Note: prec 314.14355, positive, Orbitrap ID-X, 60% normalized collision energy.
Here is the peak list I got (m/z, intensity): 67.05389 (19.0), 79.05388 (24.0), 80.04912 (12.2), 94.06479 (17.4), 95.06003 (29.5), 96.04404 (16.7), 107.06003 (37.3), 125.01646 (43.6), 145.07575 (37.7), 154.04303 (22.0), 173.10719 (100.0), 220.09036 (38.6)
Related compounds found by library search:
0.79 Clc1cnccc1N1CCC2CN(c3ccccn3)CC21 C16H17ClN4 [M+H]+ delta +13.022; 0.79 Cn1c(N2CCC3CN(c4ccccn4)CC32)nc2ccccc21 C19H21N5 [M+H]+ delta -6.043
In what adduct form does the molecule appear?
[M+H]+
Formula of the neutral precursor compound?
C16H19N5S
Major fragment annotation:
220.09036 C11H14N3S+; 173.10719 C11H13N2+; 125.01646 C5H5N2S+
Neutral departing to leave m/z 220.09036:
C5H6N2
What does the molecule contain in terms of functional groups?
pyridine, pyrrolidine
Please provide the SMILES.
c1ccc(N2CC3CCN(c4nnc(C5CC5)s4)C3C2)nc1
